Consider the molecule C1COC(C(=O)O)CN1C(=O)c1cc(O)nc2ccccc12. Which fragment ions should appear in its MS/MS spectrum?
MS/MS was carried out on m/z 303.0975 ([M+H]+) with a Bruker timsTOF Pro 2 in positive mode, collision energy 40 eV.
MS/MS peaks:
116.050 100 C8H6N+
144.045 65 C9H6NO+
172.040 44 C10H6NO2+
190.051 4
89.039 3
Collision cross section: 166.2
